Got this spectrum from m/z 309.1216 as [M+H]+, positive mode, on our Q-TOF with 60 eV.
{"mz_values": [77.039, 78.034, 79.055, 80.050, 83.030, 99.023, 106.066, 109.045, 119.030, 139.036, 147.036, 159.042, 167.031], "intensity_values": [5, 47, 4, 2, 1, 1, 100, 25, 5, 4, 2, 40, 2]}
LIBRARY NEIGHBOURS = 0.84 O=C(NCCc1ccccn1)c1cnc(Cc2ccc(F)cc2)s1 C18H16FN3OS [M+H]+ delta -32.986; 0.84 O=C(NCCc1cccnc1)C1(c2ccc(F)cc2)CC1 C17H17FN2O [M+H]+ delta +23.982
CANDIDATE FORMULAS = C16H15F3N2O (+2.2 ppm), C10H20N4O5S (-3.6 ppm), C15H20ClF3O (-3.7 ppm), C9H18FN6O3P (-6.1 ppm), C11H16N8OS (-8.0 ppm); 43 CHNOPSFCl formulas within 10 ppm
FORMULA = C16H15F3N2O
SMILES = CC(NC(=O)Cc1cccc(C(F)(F)F)c1)c1ccccn1
